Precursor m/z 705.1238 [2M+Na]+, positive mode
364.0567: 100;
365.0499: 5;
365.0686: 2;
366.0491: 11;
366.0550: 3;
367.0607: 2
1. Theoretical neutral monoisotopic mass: 341.0668
2. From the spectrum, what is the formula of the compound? C14H16FN3O2S2
3. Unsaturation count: 8
4. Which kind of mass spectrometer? Bruker timsTOF Pro 2
5. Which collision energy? 20/40/60 eV combined
6. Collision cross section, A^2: 237.3
